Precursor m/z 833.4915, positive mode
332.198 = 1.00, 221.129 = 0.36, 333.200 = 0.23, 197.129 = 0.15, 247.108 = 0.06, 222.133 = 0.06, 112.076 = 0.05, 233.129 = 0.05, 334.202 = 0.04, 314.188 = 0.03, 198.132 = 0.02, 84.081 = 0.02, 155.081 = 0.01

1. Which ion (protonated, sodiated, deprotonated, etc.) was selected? [2M+H]+
2. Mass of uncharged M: 416.2424
3. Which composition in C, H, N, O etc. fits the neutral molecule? C22H32N4O4
4. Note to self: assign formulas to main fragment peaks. 332.198 C18H26N3O3+, 221.129 C12H17N2O2+, 197.129 C10H17N2O2+
5. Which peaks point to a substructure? 84.081 = tetrahydropyridinium (piperidine type)
6. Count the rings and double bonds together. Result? 9
7. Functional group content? amide, urea, benzene ring, piperidine, pyrrolidine
8. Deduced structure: CC(C)NC(=O)N1CCCC(C(=O)Nc2cccc(OCC(=O)N3CCCC3)c2)C1
9. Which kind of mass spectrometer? Bruker timsTOF Pro 2
10. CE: 60 eV
11. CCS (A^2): 286.4
